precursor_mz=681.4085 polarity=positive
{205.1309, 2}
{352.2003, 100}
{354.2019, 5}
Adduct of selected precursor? [2M+Na]+. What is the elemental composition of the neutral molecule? C19H27N3O2. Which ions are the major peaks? 352.2003 C19H27N3NaO2+. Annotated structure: CC(=O)N1CC2CCCC(NC(C)C(=O)Nc3ccccc3)C2C1. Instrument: Bruker timsTOF Pro 2. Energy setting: 60 eV. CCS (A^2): 256.7.
